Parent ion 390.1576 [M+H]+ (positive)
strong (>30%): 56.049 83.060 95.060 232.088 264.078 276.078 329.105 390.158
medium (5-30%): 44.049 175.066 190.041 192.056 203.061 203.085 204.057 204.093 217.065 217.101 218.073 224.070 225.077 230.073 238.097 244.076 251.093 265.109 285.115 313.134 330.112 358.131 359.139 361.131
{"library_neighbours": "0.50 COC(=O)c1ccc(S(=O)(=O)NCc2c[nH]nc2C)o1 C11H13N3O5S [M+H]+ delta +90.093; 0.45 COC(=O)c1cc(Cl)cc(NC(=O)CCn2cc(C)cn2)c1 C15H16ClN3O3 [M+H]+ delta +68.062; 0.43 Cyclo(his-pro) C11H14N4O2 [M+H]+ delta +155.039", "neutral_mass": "389.1499", "candidate_formulas": "C18H20FN5O4 (+1.0 ppm), C15H24ClF4N3O2 (+2.6 ppm), C21H19F4N3 (-3.1 ppm); 52 CHNOPSFCl formulas within 5 ppm", "formula": "C18H20FN5O4", "fragments": "276.078 C13H11FN3O3+, 83.060 C4H7N2+, 56.049 C3H6N+", "groups": "carboxylic acid, primary amine, pyridine, aryl fluoride", "smiles": "CON=C1CN(c2nc3c(cc2F)c(=O)c(C(=O)O)cn3C2CC2)CC1CN", "name": "Gemifloxacin", "instrument": "Orbitrap ID-X", "collision_energy": "stepped or merged NCE 15/20/60"}
